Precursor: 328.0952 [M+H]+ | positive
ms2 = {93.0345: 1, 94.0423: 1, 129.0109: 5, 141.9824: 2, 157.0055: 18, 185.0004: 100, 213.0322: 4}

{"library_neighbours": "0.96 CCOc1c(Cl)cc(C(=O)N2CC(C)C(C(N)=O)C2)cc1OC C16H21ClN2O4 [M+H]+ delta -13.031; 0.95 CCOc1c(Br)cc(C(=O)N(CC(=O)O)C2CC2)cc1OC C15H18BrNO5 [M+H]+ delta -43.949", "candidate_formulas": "C8H17F4N3O4S (+1.0 ppm), C15H18ClNO5 (+1.8 ppm), C13H14FN3O6 (+3.9 ppm), C17H17N3S2 (+4.7 ppm); 68 CHNOPSFCl formulas within 10 ppm", "formula": "C15H18ClNO5", "groups": "carboxylic acid, amide, methoxy, benzene ring, pyrrolidine, aryl chloride", "name": "(2R)-1-(3-chloro-4-ethoxy-5-methoxybenzoyl)pyrrolidine-2-carboxylic acid", "smiles": "CCOc1c(Cl)cc(C(=O)N2CCCC2C(=O)O)cc1OC", "instrument": "Bruker timsTOF Pro 2", "collision_energy": "40 eV", "ccs": "175.7"}
